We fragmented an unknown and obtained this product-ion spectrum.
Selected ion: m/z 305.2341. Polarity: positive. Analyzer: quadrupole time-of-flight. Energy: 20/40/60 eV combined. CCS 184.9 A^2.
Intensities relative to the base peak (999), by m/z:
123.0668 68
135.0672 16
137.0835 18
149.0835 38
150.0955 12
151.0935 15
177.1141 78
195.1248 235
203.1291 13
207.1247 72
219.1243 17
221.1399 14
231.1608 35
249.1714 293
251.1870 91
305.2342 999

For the [M+H]+ case the neutral comes to 305.2341 - 1.0073 = 304.2268 Da.
8 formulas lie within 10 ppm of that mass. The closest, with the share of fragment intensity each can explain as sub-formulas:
C17H28N4O +1.7 ppm, 96%
C14H29FN4O2 -2.1 ppm, 6%
C17H36S2 +3.2 ppm, 41%
C10H25FN10 +6.8 ppm, 5%
Alternative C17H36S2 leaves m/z 177.1141 unexplained; C17H28N4O annotates it as C9H13N4+.
Final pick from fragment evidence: C17H28N4O, at +1.7 ppm, RDBE 6.
Fragment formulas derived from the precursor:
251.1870 C13H23N4O+, loss of C4H6
249.1714 C13H21N4O+, loss of butene (C4H8)
207.1247 C10H15N4O+, loss of C7H14
195.1248 C9H15N4O+, loss of C8H14
177.1141 C9H13N4+, loss of C8H16O
149.0835 C7H9N4+, loss of C10H20O
123.0668 C5H7N4+, loss of C12H22O
Annotation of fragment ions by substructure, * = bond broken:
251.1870 *Nc1cc(N2CCC(OC(C)(C)C)CC2)ncn1
249.1714 *Nc1cc(N2CCC(OC(C)(C)C)CC2)ncn1
207.1247 *CNc1cc(N2CCC(O*)CC2)ncn1
195.1248 *Nc1cc(N2CCC(O*)CC2)ncn1
Formula C17H28N4O - structure CC(C)(C)OC1CCN(c2cc(NCC3CC3)ncn2)CC1.
